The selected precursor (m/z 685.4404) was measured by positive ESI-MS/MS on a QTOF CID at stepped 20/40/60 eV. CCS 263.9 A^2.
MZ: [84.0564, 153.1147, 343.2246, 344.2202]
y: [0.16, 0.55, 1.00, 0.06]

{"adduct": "[2M+H]+", "neutral_mass": "342.2168", "formula": "C18H26N6O", "fragments": "343.2246 C18H27N6O+; 153.1147 C7H13N4+; 84.0564 C3H6N3+", "smiles": "CC(C)Nc1cccc(CNC(=O)N2CCCC2c2nncn2C)c1"}
